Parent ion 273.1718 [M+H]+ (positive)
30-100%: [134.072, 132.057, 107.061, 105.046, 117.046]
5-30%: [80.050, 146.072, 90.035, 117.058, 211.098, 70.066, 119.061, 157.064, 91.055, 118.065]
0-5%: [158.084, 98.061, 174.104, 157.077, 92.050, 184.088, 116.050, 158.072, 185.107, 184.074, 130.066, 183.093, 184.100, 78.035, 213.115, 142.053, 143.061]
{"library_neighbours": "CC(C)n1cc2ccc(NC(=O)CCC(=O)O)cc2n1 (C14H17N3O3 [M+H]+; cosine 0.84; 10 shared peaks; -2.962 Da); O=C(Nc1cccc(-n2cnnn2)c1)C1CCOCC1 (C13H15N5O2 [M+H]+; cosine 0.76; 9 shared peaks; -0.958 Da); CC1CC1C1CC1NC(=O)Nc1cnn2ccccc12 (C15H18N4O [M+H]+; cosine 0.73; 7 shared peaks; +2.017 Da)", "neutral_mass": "272.1637", "formula": "C15H20N4O", "fragments": "211.098 C12H11N4+; 146.072 C8H8N3+; 134.072 C7H8N3+; 132.057 C7H6N3+; 119.061 C7H7N2+; 117.046 C7H5N2+; 80.050 C5H6N+; 70.066 C4H8N+", "smiles": "CC(C)n1cc2cc(NC(=O)C3CCNC3)ccc2n1", "instrument": "Bruker timsTOF Pro 2", "collision_energy": "60 eV", "ccs": "175.2"}
